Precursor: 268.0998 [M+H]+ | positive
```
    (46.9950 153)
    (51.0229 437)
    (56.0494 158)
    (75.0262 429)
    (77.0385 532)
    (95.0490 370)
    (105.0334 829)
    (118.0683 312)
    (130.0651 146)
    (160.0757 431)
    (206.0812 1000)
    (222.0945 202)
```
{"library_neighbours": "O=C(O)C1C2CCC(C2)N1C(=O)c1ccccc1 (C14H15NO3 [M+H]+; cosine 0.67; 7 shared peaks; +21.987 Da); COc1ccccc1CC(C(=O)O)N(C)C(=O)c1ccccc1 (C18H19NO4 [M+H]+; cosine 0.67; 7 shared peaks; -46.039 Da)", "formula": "C13H17NO3S", "precursor_ion": "C13H18NO3S+", "smiles": "CCSCCC(NC(=O)c1ccccc1)C(=O)O", "instrument": "Orbitrap ID-X, MSn scans merged into one pseudo-MS2", "collision_energy": "stepped or merged NCE 15/20/40/60"}
